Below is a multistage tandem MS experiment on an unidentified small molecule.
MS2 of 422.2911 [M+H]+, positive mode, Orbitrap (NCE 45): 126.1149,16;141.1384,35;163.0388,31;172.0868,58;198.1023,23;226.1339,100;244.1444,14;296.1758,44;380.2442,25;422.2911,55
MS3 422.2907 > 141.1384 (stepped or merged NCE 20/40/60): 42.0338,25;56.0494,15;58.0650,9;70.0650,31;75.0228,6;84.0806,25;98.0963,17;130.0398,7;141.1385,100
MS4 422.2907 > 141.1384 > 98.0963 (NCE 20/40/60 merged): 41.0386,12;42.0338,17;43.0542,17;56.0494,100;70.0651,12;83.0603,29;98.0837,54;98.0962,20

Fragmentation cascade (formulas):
C25H36N5O+ -(C17H19N3O)-> C8H17N2+ -(C2H5N)-> C6H12N+
Q: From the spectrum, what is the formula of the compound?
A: C25H35N5O
Q: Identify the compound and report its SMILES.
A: Cc1nnc(N2CCC(OCC#CCN3CCN(C(C)C)CC3)CC2)c2ccccc12
Q: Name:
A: 1-methyl-4-[4-({4-[4-(propan-2-yl)piperazin-1-yl]but-2-yn-1-yl}oxy)piperidin-1-yl]phthalazine
